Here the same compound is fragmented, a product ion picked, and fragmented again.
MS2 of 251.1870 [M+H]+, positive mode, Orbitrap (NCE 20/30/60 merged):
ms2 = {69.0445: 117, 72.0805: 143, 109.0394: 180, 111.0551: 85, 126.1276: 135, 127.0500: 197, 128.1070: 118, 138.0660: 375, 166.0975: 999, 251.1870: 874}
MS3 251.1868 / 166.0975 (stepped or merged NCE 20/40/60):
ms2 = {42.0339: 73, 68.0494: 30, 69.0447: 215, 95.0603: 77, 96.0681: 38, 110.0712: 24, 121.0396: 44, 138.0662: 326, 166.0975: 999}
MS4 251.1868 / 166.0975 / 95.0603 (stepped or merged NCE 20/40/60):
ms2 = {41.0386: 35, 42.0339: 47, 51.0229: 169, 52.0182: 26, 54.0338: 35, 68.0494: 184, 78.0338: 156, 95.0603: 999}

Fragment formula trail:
C13H23N4O+, minus C5H11N gives C8H12N3O+, minus C3H5NO gives C5H7N2+
Question: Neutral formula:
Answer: C13H22N4O
Question: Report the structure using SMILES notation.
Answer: CCN(C(=O)Nc1c(C)nn(CC)c1C)C1CC1
